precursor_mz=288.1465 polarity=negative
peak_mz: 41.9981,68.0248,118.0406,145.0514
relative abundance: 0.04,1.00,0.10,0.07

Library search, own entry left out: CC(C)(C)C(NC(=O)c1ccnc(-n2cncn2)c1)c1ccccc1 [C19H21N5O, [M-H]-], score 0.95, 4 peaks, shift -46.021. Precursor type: [M-H]-. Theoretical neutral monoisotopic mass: 289.1539. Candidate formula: C14H19N5O2. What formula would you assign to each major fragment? 145.0514 C7H5N4-; 68.0248 C2H2N3-; 41.9981 CNO-. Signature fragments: 41.9981 = cyanate. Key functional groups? amide, alcohol, pyridine. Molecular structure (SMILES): CC(C)(O)C(C)(C)NC(=O)c1ccc(-n2cncn2)nc1. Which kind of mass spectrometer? Orbitrap ID-X. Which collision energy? NCE 60%.
